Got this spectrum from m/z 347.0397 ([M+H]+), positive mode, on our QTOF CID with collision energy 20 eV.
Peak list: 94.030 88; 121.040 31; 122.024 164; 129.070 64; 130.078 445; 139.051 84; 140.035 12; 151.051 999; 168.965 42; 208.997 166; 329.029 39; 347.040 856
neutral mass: 346.0317
formula: C16H15BrN2O2
groups: amide, phenol, benzene ring, pyridine, aryl bromide
smiles: N1(C(=O)c2cc(O)ccn2)CC(Cc2ccccc2Br)C1
name: 2-{3-[(2-bromophenyl)methyl]azetidine-1-carbonyl}pyridin-4-ol
